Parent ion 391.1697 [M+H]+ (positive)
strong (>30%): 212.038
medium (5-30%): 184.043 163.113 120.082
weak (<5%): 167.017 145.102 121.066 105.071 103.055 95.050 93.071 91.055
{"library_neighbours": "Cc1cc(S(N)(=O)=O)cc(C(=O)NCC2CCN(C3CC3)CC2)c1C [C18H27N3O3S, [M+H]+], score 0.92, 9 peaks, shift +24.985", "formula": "C20H26N2O4S", "smiles": "O=S(N)(=O)c1cc(C)c(C)c(C(=O)N2CCCCCC2c2ccc(C)o2)c1", "instrument": "Bruker timsTOF Pro 2", "collision_energy": "40 eV", "ccs": "192.6"}
